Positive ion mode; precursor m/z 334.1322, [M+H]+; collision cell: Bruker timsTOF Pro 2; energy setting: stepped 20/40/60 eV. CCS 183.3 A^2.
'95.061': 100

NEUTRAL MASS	333.1244
CANDIDATE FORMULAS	C17H20ClN3O2 (+1.6 ppm), C12H25F2NO3S2 (+1.6 ppm), C10H14F3N9O (-7.3 ppm); 58 CHNOPSFCl formulas within 10 ppm
FORMULA	C17H20ClN3O2
SMILES	Cc1cc(Cl)cc2c1N(C(=O)COCc1ccnn1C)CCC2
